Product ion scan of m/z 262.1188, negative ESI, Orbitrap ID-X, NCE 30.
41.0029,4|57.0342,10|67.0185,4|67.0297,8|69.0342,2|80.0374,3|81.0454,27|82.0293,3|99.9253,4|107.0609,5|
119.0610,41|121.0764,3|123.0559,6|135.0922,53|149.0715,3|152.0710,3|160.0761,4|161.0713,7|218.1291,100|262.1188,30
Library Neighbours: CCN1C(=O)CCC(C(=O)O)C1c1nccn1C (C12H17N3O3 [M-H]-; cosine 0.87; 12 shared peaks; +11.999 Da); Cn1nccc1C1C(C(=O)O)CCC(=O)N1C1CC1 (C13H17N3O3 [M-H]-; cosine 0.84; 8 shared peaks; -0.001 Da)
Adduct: [M-H]-
Formula: C13H17N3O3
Neutral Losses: CO2 (carbon dioxide) to 218.1291
Smiles: Cn1cncc1C1C(C(=O)O)CCC(=O)N1C1CC1
